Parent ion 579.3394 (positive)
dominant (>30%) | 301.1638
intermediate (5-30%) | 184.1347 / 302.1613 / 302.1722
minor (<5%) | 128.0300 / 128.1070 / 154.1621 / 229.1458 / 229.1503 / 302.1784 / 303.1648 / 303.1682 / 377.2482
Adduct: [2M+Na]+
Neutral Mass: 278.1743
Formula: C14H22N4O2
Fragments: 301.1638 C14H22N4NaO2+
Smiles: CCOC(=O)c1nccc(N2CCC(C)(N(C)C)C2)n1
Instrument: Bruker timsTOF Pro 2
Collision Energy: 60 eV
Ccs: 266.3
